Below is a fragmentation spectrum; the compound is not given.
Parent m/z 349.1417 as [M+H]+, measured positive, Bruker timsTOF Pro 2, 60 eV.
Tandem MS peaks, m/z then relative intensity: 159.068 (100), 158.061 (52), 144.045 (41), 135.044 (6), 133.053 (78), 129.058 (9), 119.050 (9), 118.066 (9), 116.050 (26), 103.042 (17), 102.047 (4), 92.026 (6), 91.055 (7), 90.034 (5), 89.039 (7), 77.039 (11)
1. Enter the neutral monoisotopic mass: 348.1335
2. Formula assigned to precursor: C18H17N6O2+
3. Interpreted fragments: 159.068 C8H7N4+; 144.045 C9H6NO+; 91.055 C7H7+; 89.039 C7H5+; 77.039 C6H5+
4. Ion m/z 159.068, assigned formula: C8H7N4+
5. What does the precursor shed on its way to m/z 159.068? C10H10N2O2
6. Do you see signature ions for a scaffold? 77.039 = phenyl
7. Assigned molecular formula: C18H16N6O2
8. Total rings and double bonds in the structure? 14
9. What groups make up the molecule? methoxy, benzene ring
10. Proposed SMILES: COc1ccc(-c2nc(Cn3nnc(-c4ccc(C)cc4)n3)no2)cc1
